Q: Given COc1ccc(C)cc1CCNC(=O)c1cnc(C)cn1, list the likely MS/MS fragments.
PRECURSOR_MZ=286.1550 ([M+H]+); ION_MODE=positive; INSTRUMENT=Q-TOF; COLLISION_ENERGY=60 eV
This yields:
91.055:100[C7H7+] 115.055:27[C9H7+] 117.070:24[C9H9+] 77.039:23[C6H5+] 103.055:18[C8H7+] 104.062:17[C8H8+] 134.073:13[C7H8N3+] 133.066:11[C9H9O+]
